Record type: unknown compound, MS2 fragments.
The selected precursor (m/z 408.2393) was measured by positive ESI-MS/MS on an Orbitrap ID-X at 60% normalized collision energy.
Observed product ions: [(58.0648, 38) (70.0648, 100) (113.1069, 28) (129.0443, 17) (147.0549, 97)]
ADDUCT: [M+H]+
PRECURSOR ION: C23H30N5O2+
FORMULA: C23H29N5O2
GROUPS: amide, tertiary amine, benzene ring, piperidine, piperazine, alkyne
SMILES: CN1CCN(CC#CCOC2CCN(C(=O)c3cnc4ccccc4n3)CC2)CC1
